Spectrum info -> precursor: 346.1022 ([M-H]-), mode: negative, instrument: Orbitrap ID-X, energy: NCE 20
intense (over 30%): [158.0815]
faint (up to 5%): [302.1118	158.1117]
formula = C14H16F3N3O4
precursor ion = C14H15F3N3O4-
smiles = COCC1(C(=O)O)CCN(C(=O)Nc2ccc(C(F)(F)F)nc2)C1
